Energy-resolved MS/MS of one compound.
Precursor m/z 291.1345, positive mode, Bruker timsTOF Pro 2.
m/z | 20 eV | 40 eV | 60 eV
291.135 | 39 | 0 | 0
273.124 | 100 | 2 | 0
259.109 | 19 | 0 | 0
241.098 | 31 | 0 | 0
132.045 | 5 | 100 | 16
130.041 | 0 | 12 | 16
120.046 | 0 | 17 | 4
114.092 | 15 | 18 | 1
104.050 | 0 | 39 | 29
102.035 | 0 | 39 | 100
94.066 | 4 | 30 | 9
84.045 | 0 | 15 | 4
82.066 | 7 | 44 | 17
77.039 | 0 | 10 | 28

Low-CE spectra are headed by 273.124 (C15H17N2O3+); high-CE spectra are headed by 102.035 (C7H4N+).
1. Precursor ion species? [M+H]+
2. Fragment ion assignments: 273.124 C15H17N2O3+, 259.109 C14H15N2O3+, 241.098 C14H13N2O2+, 132.045 C8H6NO+, 120.046 C7H6NO+, 114.092 C6H12NO+, 104.050 C7H6N+, 102.035 C7H4N+
3. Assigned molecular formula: C15H18N2O4
4. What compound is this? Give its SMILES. C1(OC)CC(CO)N(C(=O)COc2ccccc2C#N)C1
